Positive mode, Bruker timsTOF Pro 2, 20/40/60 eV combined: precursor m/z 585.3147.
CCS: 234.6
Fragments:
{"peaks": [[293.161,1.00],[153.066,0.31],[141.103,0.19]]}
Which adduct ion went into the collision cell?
[2M+H]+
Elemental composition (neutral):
C14H20N4O3
Functional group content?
amide, secondary amine, pyrrolidine, pyrimidine
What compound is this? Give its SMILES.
CCn1cc(CNC(=O)C23CCC2CNC3)c(=O)[nH]c1=O
